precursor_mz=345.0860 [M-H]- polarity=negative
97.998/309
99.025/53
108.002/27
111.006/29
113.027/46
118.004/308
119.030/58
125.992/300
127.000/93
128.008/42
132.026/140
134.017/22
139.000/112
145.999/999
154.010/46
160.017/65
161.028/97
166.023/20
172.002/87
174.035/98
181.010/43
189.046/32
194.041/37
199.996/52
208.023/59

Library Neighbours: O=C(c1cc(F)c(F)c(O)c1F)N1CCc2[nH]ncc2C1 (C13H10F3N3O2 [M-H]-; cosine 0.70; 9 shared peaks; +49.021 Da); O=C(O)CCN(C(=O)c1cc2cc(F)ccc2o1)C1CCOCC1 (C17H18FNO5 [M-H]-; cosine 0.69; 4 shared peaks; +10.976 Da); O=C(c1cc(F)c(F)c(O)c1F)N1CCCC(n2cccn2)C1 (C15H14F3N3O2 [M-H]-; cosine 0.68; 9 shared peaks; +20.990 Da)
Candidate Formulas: C18H13F3N2O2 (+1.1 ppm), C11H21F2N2O4PS (+1.5 ppm), C12H19Cl2F3N4 (-1.8 ppm), C10H12F2N8O4 (-4.9 ppm); 102 CHNOPSFCl formulas within 10 ppm
Formula: C18H13F3N2O2
Groups: amide, phenol, nitrile, benzene ring, aryl fluoride
Smiles: C1(N(Cc2ccc(C#N)cc2)C(=O)c2cc(F)c(F)c(O)c2F)CC1
Instrument: Bruker timsTOF Pro 2
Collision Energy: 60 eV
Ccs: 179.1
